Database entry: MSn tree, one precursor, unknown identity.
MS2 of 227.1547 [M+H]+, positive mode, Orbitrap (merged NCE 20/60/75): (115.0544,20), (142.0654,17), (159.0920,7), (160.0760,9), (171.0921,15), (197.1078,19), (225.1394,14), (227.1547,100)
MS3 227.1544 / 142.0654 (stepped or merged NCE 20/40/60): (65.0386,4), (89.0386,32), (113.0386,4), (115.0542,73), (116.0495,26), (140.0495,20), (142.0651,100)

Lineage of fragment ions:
C15H19N2+, minus C5H11N gives C10H8N+
1. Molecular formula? C15H18N2
2. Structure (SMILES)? Cc1cc(N2CCCCC2)nc2ccccc12
